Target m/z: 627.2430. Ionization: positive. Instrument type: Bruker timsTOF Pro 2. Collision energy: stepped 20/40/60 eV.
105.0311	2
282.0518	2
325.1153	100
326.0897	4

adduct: [2M+Na]+
neutral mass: 302.1267
formula: C16H18N2O4
groups: ester, amide, benzene ring
smiles: Cc1noc(-c2ccccc2)c1C(=O)OCCC(=O)N(C)C
